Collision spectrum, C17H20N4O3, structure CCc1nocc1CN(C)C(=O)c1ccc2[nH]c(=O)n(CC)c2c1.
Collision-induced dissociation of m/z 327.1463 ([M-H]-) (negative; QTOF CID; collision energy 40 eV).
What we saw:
Product m/z: 139.0875 160.0649 161.0697 189.0635 200.0835 216.0800 240.1144 269.1130
Relative intensity: 25 63 35 18 100 32 78 44
label: [C7H11N2O-] [C9H8N2O-] - - [C11H10N3O-] - - -
CCS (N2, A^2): 266.5
